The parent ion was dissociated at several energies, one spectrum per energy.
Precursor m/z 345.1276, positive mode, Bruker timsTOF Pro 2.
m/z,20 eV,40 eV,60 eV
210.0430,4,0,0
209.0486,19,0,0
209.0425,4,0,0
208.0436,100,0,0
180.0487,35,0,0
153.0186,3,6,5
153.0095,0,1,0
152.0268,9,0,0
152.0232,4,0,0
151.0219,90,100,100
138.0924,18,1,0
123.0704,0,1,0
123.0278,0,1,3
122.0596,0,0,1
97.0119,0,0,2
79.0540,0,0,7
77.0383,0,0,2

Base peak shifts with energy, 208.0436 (C10H10NO2S+) first, then 151.0219 (C8H7OS+) at the top of the ramp.
Question: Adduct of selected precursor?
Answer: [M+H]+
Question: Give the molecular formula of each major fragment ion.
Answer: 208.0436 C10H10NO2S+, 180.0487 C9H10NOS+, 151.0219 C8H7OS+, 138.0924 C8H12NO+
Question: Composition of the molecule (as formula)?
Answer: C18H20N2O3S
Question: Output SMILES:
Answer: COc1ccc(C)cc1NC(=O)CNC(=O)c1cc2c(s1)CCC2
